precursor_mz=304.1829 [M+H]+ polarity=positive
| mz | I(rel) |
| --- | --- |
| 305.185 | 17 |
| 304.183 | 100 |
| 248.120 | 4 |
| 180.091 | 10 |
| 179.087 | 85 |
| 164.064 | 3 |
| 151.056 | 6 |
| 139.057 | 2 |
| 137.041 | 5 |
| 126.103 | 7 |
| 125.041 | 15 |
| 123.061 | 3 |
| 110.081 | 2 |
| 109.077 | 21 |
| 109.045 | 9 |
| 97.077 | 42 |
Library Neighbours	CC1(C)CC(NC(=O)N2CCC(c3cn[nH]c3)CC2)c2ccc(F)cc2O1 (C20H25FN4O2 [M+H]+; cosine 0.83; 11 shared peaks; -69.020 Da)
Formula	C17H22FN3O
Diagnostic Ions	109.045 = fluorobenzyl
Groups	secondary amine; benzene ring; pyrazole; aryl fluoride
Smiles	c1(CNC2CC(C)(C)Oc3cc(F)ccc32)cc(C)nn1C
Instrument	Bruker timsTOF Pro 2
Collision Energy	stepped 20/40/60 eV
